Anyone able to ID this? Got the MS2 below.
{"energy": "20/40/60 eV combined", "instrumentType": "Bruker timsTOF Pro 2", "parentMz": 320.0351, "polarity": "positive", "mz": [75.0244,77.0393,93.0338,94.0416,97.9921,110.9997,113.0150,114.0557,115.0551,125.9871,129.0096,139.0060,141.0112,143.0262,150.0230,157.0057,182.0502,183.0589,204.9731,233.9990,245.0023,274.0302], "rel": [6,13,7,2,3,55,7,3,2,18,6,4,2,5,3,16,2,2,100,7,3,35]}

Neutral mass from [M+H]+: 320.0351 - 1.0073 = 319.0278 Da.
Note: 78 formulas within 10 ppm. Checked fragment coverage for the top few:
C14H11ClN3O2P +0.3 ppm, 100%
C11H14NO6PS -0.4 ppm, 100%
C12H14ClNO5S -0.9 ppm, 100%
C9H8F2N5O4P -1.2 ppm, 100%
C10H10FN3O6S +1.2 ppm, 100%
Equally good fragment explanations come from C12H14ClNO5S and C14H11ClN3O2P. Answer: C12H14ClNO5S, with -0.9 ppm error and RDBE 6.
Candidate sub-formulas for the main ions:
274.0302 C11H13ClNO3S+, loss of formic acid (or H2O + CO) (CH2O2)
204.9731 C7H6ClO3S+, loss of C5H9NO2
113.0150 C6H6Cl+, loss of C6H9NO5S
110.9997 C6H4Cl+, loss of C6H11NO5S
77.0393 C6H5+, loss of C6H10ClNO5S; phenyl
The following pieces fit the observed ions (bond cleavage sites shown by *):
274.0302 *CN(CC=C)S(=O)(=O)c1ccc(Cl)cc1OC
204.9731 *S(=O)(=O)c1ccc(Cl)cc1OC
113.0150 *c1ccc(Cl)cc1*
110.9997 *c1ccc(Cl)cc1*
Final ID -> C=CCN(CC(=O)O)S(=O)(=O)c1ccc(Cl)cc1OC | C12H14ClNO5S
